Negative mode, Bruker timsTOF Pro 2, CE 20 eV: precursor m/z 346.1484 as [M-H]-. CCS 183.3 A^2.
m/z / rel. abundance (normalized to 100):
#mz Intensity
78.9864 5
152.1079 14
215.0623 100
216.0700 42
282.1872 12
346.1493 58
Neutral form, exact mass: 347.1555. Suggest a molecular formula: C19H25NO3S. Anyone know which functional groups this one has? amide; sulfone; benzene ring. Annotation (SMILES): O=C(CS(=O)(=O)C1CCCc2ccccc21)NC(C1CC1)C1CC1.
